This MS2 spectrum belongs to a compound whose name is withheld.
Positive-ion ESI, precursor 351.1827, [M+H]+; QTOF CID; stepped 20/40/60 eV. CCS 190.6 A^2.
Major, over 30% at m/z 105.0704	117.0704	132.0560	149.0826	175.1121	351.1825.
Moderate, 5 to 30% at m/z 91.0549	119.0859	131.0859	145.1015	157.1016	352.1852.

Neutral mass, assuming [M+H]+: 351.1827 - 1.0073 = 350.1754 Da.
Q: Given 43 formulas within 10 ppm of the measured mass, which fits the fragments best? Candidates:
C17H23FN4O3 0.0 ppm, 90%
C11H24FN8O2P +3.0 ppm, 84%
C20H22N4O2 +3.3 ppm, 90%
C17H26N4O2S -6.3 ppm, 90%
C13H19FN10O +7.7 ppm, 90%
Tie-break: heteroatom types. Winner C20H22N4O2 (+3.3 ppm, RDBE 12); runner-up C17H23FN4O3 needs more element kinds.
Main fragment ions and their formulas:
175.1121 C12H15O+, loss of C8H8N4O
149.0826 C7H9N4+, loss of C13H14O2
145.1015 C11H13+, loss of C9H10N4O2
132.0560 C7H6N3+, loss of C13H17NO2
119.0859 C9H11+, loss of C11H12N4O2
117.0704 C9H9+, loss of C11H14N4O2
105.0704 C8H9+, loss of C12H14N4O2
Fragments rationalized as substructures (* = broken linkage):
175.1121 *C1(c2ccc(C)cc2)CCOCC1
149.0826 *NCc1nc2cccnc2[nH]1
132.0560 *Cc1nc2cccnc2[nH]1
Taken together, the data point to Cc1ccc(C2(C(=O)NCc3nc4cccnc4[nH]3)CCOCC2)cc1 (C20H22N4O2).
